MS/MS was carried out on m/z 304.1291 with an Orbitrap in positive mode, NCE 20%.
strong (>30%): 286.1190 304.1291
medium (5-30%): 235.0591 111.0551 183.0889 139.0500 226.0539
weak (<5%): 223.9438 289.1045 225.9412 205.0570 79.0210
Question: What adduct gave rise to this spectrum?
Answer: [M+H]+
Question: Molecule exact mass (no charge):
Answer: 303.1219
Question: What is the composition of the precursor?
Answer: C15H18N3O4+
Question: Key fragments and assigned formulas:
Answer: 289.1045 C14H15N3O4+, 286.1190 C15H16N3O3+, 183.0889 C9H13NO3+
Question: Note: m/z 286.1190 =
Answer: C15H16N3O3+
Question: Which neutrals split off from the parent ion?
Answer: CH3 (a methyl radical) to 289.1045; H2O (water) to 286.1190
Question: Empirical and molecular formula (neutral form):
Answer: C15H17N3O4
Question: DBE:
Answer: 9
Question: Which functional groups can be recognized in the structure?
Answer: amide; methoxy; benzene ring
Question: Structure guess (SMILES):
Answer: c1ncc(C(=O)Nc2cc(OC)c(OC)c(OC)c2)nc1C
